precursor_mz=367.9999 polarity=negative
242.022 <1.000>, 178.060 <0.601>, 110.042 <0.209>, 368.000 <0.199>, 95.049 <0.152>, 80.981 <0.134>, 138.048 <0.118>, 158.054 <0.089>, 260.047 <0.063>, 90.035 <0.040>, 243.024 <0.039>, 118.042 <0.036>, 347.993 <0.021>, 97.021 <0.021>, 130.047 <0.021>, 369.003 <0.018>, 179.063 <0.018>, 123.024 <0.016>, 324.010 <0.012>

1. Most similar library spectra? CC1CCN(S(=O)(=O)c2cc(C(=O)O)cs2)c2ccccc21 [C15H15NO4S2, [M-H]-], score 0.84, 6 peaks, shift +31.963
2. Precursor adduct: [M-H]-
3. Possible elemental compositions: C11H10F3N3O4S2 (+1.9 ppm), C15H5FN5O4P (+2.3 ppm), C12H16ClNO6S2 (-9.7 ppm); 158 CHNOPSFCl formulas within 10 ppm
4. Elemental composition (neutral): C11H10F3N3O4S2
5. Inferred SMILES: Cc1cc(NS(=O)(=O)c2cc(C(=O)O)cs2)nn1CC(F)(F)F
6. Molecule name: 5-{[5-methyl-1-(2,2,2-trifluoroethyl)-1H-pyrazol-3-yl]sulfamoyl}thiophene-3-carboxylic acid
7. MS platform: Bruker timsTOF Pro 2
8. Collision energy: stepped 20/40/60 eV
9. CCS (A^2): 164.9
